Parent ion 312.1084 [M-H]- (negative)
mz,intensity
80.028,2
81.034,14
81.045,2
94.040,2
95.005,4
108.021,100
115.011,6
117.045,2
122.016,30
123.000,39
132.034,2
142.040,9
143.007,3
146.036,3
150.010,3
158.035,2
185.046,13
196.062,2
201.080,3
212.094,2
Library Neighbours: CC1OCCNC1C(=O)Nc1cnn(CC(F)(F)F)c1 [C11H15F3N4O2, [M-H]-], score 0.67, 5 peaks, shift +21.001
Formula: C13H14F3N5O
Groups: amide; pyridine; pyrazole; trifluoromethyl
Smiles: CN(C)c1ncccc1C(=O)Nc1cnn(CC(F)(F)F)c1
Instrument: Bruker timsTOF Pro 2
Collision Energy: 60 eV
Ccs: 171.5
